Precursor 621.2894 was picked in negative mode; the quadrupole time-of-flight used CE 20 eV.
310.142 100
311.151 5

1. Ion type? [2M-H]-
2. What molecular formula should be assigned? C14H21N3O5
3. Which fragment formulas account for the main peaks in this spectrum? 310.142 C14H20N3O5-
